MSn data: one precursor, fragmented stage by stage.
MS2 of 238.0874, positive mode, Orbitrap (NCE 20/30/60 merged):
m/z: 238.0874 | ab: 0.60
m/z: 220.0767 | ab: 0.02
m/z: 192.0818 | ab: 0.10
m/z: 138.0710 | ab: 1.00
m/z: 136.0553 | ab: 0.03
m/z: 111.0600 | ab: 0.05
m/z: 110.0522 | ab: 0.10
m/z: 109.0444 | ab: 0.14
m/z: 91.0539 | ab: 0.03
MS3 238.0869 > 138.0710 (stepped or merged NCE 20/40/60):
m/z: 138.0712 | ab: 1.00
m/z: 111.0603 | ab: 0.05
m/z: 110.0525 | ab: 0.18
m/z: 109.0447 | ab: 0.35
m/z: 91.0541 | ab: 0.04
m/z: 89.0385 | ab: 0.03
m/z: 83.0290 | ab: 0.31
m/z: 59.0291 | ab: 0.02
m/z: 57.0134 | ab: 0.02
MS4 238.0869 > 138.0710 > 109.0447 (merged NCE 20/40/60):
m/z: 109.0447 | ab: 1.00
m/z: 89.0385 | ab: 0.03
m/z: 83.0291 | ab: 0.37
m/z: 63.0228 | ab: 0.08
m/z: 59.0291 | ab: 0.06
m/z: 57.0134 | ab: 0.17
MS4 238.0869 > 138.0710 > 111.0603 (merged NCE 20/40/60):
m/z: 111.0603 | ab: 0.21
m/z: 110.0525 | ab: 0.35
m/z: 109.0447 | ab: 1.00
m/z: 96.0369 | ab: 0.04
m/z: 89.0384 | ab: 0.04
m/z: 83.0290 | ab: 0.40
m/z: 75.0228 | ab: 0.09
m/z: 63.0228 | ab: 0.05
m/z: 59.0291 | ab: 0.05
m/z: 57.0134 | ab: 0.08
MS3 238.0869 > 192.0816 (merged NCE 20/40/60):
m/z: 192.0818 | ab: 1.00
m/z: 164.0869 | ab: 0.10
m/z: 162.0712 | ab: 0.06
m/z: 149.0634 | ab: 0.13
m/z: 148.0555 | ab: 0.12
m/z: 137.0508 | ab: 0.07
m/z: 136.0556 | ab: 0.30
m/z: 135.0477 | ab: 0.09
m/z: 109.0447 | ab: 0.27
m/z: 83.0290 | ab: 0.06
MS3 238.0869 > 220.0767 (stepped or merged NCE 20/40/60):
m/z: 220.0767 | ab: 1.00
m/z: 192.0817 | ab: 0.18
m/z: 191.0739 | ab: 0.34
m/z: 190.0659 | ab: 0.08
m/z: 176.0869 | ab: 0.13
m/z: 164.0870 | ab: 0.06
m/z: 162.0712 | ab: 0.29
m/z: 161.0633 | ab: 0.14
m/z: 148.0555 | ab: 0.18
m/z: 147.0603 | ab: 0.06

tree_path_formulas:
C12H13FNO3+ -(C4H4O3)-> C8H9FN+ -(CH3N)-> C7H6F+
C12H13FNO3+ -(C4H4O3)-> C8H9FN+ -(CHN)-> C7H8F+
C12H13FNO3+ -(CH2O2)-> C11H11FNO+
C12H13FNO3+ -(H2O)-> C12H11FNO2+
- What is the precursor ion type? [M+H]+
- Top-ranked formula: C12H12FNO3
- Structure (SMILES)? Cc1cc(N2CC(C(=O)O)CC2=O)ccc1F
- Name: 1-(4-fluoro-3-methylphenyl)-5-oxopyrrolidine-3-carboxylic acid
